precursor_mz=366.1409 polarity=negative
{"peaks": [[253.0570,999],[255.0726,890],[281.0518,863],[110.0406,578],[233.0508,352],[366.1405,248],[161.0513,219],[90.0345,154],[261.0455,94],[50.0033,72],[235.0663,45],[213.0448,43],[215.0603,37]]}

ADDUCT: [M-H]-
FORMULA: C21H19F2N3O
PRECURSOR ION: C21H18F2N3O-
GROUPS: amide; aniline nitrogen; benzene ring; pyridine; piperidine; aryl fluoride
SMILES: C(=O)(c1cnc2ccc(F)cc2c1Nc1cccc(F)c1)N1CCCCC1
INSTRUMENT: Orbitrap ID-X, MSn scans merged into one pseudo-MS2
COLLISION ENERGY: NCE 20/40/45/60 merged
